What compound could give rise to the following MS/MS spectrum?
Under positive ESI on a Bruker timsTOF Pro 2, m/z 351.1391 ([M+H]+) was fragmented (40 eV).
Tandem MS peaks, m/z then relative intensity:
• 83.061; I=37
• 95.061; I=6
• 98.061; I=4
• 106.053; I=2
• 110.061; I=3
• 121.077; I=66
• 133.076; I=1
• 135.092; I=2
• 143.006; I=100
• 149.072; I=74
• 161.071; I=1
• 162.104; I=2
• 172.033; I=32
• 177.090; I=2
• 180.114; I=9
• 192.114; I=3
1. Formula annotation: C17H20ClFN4O
2. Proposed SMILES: c1(C2C(CNCc3cc(Cl)ccc3F)CC(=O)N2C)nccn1C
